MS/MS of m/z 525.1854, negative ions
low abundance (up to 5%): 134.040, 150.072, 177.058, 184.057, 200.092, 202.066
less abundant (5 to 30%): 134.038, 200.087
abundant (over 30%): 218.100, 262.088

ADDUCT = [2M-H]-
FORMULA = C14H14FNO3
SMILES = c12cc(F)ccc1N(C(=O)C1CC1)CC(C(=O)O)C2
INSTRUMENT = Bruker timsTOF Pro 2
COLLISION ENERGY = stepped 20/40/60 eV
CCS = 222.2
